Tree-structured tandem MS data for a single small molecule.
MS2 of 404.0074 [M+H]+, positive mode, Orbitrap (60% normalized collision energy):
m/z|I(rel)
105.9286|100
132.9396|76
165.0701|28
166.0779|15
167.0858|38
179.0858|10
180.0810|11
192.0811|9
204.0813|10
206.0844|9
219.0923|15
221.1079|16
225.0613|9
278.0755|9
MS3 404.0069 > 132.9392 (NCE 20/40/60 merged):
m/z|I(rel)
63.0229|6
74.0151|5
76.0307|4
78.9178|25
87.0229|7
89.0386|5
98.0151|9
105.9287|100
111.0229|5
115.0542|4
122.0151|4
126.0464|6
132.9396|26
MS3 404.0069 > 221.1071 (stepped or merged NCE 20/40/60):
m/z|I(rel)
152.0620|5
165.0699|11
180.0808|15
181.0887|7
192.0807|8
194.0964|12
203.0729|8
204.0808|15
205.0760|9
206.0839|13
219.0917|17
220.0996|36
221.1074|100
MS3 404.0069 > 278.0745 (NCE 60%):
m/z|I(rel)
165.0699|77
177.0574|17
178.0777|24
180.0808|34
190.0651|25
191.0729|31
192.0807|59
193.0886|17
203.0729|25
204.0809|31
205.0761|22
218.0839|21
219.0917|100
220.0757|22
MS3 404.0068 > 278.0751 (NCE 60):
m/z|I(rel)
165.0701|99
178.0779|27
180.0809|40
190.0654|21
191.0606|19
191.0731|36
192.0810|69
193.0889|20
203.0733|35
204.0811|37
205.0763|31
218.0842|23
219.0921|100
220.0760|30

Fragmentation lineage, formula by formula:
C17H15BrN3O2S+ -(CH3BrO2)-> C16H12N3S+
C17H15BrN3O2S+ -(CH3BrO2)-> C16H12N3S+
1. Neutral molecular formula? C17H14BrN3O2S
2. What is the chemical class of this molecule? Organoheterocyclic compounds > Azoles > Triazoles
3. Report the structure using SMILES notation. O=C(O)CSc1nnc(Br)n1-c1ccc(C2CC2)c2ccccc12
4. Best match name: Lesinurad
